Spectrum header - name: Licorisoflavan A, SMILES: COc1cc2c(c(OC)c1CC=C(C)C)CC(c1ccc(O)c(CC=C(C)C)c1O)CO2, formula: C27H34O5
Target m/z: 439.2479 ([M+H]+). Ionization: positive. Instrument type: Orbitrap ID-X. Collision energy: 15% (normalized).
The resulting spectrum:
69.069 6
167.070 33
179.071 5
181.086 7
189.091 5
191.106 35
235.133 24
313.108 9
315.123 32
327.123 12
369.170 9
371.186 100
383.186 62
439.249 39
